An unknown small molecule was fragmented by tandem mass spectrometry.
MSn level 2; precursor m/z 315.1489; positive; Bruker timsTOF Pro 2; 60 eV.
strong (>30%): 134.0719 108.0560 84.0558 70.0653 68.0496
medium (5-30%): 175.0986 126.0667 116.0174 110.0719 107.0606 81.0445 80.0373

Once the [M+H]+ adduct is accounted for, M = 315.1489 - 1.0073 = 314.1416 Da.
Formula: C13H22N4O3S, +1.2 ppm, RDBE 5 (one of 41 candidates at 10 ppm).
Diagnostic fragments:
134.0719 C7H8N3+, loss of C6H15NO3S
108.0560 C5H6N3+, loss of C8H17NO3S
84.0558 C3H6N3+, loss of C10H17NO3S
70.0653 C4H8N+, loss of C9H15N3O3S; pyrrolinium (proline/pyrrolidine immonium)
68.0496 C4H6N+, loss of C9H17N3O3S
Bond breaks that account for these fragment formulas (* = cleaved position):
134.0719 *c1ccn(C2CCN(*)C2)n1
84.0558 *Nc1ccn(*)n1
70.0653 *C1CCN(*)C1
68.0496 *C1CCN(*)C1
These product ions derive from CCCCS(=O)(=O)N1CCC(n2ccc(NC(C)=O)n2)C1, molecular formula C13H22N4O3S.
